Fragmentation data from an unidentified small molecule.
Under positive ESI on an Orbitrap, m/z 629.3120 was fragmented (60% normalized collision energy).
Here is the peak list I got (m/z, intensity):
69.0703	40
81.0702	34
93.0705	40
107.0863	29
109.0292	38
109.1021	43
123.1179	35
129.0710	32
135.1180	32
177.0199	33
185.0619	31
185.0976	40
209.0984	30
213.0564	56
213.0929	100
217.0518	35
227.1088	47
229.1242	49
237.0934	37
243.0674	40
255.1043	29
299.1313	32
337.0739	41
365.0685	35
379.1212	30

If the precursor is [M+H]+, then M = 629.3120 - 1.0073 = 628.3047 Da.
At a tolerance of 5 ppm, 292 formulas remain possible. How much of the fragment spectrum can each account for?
C35H45FO9 -0.1 ppm, 97%
C31H41F5N4O4 -0.1 ppm, 97%
C39H40N4O4 -0.4 ppm, 97%
C30H42FN8O4P -0.5 ppm, 100%
C38H44O8 +1.8 ppm, 100%
Fragment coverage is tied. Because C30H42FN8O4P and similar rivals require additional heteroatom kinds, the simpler C38H44O8 is chosen (+1.8 ppm; RDBE 17).
Candidate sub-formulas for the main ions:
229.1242 C15H17O2+, loss of C23H28O6
227.1088 C15H15O2+, loss of C23H30O6
213.0929 C14H13O2+, loss of C24H32O6
213.0564 C13H9O3+, loss of C25H36O5
109.1021 C8H13+, loss of C30H32O8
Identified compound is Gambogellic Acid; C38H44O8; C=C(C)C1CCC2(C)CC1c1c(O)c3c(c(CC=C(C)C)c1O2)OC12C(=CC4CC1C(C)(C)OC2(CC=C(C)C(=O)O)C4=O)C3=O
To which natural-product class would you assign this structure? Terpenoids > Meroterpenoids
Most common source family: Clusiaceae
